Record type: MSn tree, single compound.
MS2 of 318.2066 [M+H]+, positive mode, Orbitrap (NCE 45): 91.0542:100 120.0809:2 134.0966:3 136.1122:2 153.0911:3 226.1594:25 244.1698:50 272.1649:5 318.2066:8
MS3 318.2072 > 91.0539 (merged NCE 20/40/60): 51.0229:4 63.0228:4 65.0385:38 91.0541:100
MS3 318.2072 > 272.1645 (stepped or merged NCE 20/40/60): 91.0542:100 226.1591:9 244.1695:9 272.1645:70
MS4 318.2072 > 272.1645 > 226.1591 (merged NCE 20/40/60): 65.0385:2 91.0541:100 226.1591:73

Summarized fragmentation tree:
C19H28NO3+ -(C12H21NO3)-> C7H7+
C19H28NO3+ -(C2H6O)-> C17H22NO2+ -(CH2O2)-> C16H20N+
- Determine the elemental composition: C19H27NO3
- Structure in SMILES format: CCOC(=O)C12CCC(O)CC1CCN(Cc1ccccc1)C2
- Compound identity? ethyl 2-benzyl-6-hydroxyoctahydro-8a(1H)-isoquinolinecarboxylate
